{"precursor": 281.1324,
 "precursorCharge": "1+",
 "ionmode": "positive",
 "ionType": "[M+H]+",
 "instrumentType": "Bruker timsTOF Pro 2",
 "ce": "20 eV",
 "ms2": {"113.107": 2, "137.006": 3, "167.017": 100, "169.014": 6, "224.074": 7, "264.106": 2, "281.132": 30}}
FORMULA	C14H20N2O2S
SMILES	s1c(C(=O)N2CC(C)NC(C)C2)cc2c1CCOC2
